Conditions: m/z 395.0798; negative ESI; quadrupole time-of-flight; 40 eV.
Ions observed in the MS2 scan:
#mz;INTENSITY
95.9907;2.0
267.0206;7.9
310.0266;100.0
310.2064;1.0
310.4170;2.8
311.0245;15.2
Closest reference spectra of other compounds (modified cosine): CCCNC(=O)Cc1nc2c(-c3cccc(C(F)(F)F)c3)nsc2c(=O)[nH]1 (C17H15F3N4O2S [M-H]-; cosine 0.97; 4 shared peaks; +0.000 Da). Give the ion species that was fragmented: [M-H]-. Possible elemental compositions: C17H15F3N4O2S (+0.7 ppm), C17H27Cl2O2PS (+6.1 ppm), C12H22ClN6O3PS (-7.4 ppm), C11H22FO12P (+9.6 ppm); 210 CHNOPSFCl formulas within 10 ppm. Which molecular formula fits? C17H15F3N4O2S. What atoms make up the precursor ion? C17H14F3N4O2S-. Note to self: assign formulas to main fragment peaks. 310.0266 C13H7F3N3OS-. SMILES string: CC(C)NC(=O)Cc1nc2c(-c3cccc(C(F)(F)F)c3)nsc2c(=O)[nH]1.
